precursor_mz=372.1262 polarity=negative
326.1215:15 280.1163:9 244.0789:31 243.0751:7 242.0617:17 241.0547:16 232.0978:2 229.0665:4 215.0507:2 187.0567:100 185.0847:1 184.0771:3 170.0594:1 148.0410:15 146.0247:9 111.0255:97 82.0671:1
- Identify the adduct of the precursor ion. [M-H]-
- What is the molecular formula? C20H20FNO5
- Calculated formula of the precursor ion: C20H19FNO5-
- Fragment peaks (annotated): 326.1215 C19H17FNO3-, 280.1163 C18H15FNO-, 244.0789 C14H11FNO2-, 229.0665 C14H10FO2-, 187.0567 C12H8FO-, 146.0247 C8H4NO2-, 111.0255 C6H4FO-
- Inferred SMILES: O=C(O)CN(C(=O)c1ccc(Oc2cccc(F)c2)cc1)C1CCOCC1
- Give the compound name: 2-{1-[4-(3-fluorophenoxy)phenyl]-N-(oxan-4-yl)formamido}acetic acid
- MS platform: Bruker timsTOF Pro 2
- Which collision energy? 40 eV
- Collision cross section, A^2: 196.3
